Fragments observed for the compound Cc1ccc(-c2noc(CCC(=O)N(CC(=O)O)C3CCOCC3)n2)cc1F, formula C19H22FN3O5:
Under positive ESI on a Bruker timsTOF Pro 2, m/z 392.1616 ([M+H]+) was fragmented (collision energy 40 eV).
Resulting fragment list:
67.0543/4%,84.0442/10%,85.0647/8%,88.0392/6%,112.0397/25%,151.0670/40%,160.0560/4%,160.0971/6%,162.0718/37%,163.0707/8%,177.0826/6%,188.0513/8%,205.0777/100%,233.0728/7%
Collision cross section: 194.6
